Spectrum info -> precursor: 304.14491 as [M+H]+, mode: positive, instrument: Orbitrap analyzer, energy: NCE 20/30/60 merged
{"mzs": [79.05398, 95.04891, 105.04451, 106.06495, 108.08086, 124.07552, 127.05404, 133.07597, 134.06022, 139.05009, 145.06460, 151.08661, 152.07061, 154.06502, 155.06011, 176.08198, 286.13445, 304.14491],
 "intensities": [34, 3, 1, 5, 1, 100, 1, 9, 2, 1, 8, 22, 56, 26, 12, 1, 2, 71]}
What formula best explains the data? C19H17N3O. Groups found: amide, benzene ring, pyridine. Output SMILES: CCc1ccc(C(=O)NN=Cc2cccc3ccccc23)nc1.
